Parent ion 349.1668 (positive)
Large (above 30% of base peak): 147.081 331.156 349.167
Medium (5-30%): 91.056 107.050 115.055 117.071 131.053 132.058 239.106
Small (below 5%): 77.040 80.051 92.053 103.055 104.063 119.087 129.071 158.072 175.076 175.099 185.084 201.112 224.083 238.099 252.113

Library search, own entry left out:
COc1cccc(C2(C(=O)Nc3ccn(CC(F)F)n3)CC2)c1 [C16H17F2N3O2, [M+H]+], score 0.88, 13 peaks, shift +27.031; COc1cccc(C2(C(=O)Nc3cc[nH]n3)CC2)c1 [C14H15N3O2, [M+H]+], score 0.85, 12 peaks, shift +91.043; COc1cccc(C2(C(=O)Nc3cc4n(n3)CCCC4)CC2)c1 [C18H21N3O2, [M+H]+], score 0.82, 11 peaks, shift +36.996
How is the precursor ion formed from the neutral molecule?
[M+H]+
Molecular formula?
C20H20N4O2
Neutral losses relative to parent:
H2O (water) to 331.156
Predicted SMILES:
COc1cccc(C2(C(=O)Nc3ccn(Cc4ccncc4)n3)CC2)c1
MS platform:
Bruker timsTOF Pro 2
Collision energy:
20/40/60 eV combined
CCS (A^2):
190.8
